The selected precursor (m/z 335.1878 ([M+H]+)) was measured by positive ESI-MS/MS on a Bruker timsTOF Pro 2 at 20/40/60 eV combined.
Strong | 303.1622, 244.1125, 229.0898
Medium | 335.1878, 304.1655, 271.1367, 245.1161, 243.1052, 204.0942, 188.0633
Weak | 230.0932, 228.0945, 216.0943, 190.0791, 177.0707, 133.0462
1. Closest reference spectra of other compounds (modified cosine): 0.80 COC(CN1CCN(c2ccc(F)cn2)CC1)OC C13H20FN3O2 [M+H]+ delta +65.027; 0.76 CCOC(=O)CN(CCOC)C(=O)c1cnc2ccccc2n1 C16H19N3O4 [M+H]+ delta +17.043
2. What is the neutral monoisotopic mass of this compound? 334.1805
3. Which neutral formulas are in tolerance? C17H23FN4O2 (+0.1 ppm), C10H20F2N10O (+4.7 ppm), C15H22F4N4 (+7.4 ppm); 29 CHNOPSFCl formulas within 10 ppm
4. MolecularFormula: C17H23FN4O2
5. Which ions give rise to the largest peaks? 303.1622 C16H20FN4O+; 229.0898 C12H10FN4+; 204.0942 C11H11FN3+
6. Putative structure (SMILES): COC(CN1CCN(c2cc(-c3ccccc3F)n[nH]2)CC1)OC
